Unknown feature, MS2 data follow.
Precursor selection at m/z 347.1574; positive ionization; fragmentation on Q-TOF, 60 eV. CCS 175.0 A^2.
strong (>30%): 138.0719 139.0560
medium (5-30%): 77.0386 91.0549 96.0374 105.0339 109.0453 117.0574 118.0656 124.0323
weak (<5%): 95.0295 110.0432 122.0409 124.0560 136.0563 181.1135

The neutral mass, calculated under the [M+H]+ assumption, is 347.1574 - 1.0073 = 346.1501 Da.
Mass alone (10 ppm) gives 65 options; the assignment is C19H20F2N2O2, error +2.4 ppm, RDBE 10.
Product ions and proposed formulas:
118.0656 C8H8N+, loss of C11H13F2NO2
109.0453 C7H6F+, loss of C12H15FN2O2; fluorobenzyl
105.0339 C7H5O+, loss of C12H16F2N2O
96.0374 C6H5F+, loss of C13H16FN2O2
77.0386 C6H5+, loss of C13H16F2N2O2; phenyl
Substructure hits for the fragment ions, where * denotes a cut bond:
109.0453 *Cc1ccc(*)c(F)c1
105.0339 *c1ccc(OC)c(*)c1
96.0374 *c1ccccc1F
77.0386 *c1ccccc1*
Identification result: 2-(3-fluoro-4-methoxyphenyl)-1-[4-(2-fluorophenyl)piperazin-1-yl]ethan-1-one (C19H20F2N2O2) with SMILES COc1ccc(CC(=O)N2CCN(c3ccccc3F)CC2)cc1F.
